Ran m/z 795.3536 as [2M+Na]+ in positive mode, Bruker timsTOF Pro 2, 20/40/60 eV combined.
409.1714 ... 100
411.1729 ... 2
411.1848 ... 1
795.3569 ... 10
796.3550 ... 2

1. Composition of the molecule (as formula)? C19H25F3N2O3
